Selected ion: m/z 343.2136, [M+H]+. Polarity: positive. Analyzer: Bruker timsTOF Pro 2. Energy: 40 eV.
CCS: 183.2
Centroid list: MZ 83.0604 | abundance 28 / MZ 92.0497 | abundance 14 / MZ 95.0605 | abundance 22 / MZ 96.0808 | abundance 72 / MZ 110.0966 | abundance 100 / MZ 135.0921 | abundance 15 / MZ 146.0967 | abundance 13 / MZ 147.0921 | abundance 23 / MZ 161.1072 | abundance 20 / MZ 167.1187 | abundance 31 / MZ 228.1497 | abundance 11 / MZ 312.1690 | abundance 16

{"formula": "C19H26N4O2", "smiles": "CN1CCCC(CNC(=O)COc2ccccc2)C1c1cncn1C"}
